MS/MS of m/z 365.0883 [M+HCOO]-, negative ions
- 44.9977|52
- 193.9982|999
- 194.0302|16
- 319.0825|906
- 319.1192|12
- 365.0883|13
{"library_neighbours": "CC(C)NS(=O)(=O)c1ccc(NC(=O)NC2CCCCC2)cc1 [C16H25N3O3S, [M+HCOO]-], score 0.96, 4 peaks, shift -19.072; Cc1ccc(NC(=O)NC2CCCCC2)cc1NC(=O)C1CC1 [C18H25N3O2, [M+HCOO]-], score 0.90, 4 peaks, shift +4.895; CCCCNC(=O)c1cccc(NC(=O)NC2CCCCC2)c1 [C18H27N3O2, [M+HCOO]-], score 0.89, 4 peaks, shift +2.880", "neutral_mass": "320.0903", "formula": "C14H16ClF3N2O", "smiles": "O=C(Nc1ccc(Cl)c(C(F)(F)F)c1)NC1CCCCC1", "instrument": "Orbitrap ID-X", "collision_energy": "merged NCE 15/20/60"}
